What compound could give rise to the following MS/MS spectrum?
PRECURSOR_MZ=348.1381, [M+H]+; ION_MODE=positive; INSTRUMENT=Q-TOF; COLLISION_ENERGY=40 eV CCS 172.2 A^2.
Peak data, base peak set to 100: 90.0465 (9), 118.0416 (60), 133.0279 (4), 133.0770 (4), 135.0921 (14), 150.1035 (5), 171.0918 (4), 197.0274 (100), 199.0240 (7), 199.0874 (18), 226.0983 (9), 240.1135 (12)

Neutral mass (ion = [M+H]+): 348.1381 - 1.0073 = 347.1308 Da.
71 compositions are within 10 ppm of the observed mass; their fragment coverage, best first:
C15H15F2N7O +0.6 ppm, 100%
C17H21N3O3S +1.3 ppm, 100%
C13H20F2N5O2P -4.2 ppm, 100%
C16H26ClNO3S -3.9 ppm, 99%
C10H21N9OS2 -0.6 ppm, 98%
Although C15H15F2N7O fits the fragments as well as C17H21N3O3S does, the formula is C17H21N3O3S (+1.3 ppm, RDBE 9).
Which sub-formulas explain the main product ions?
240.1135 C14H14N3O+, loss of C3H8O2S
226.0983 C13H12N3O+, loss of C4H10O2S
197.0274 C9H9O3S+, loss of C8H13N3
135.0921 C8H11N2+, loss of C9H11NO3S
118.0416 C6H4N3+, loss of C11H18O3S
Matched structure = 4-{1-[3-(methanesulfonylmethyl)benzoyl]pyrrolidin-2-yl}-1-methyl-1H-pyrazole, C17H21N3O3S, Cn1cc(C2CCCN2C(=O)c2cccc(CS(C)(=O)=O)c2)cn1
Closely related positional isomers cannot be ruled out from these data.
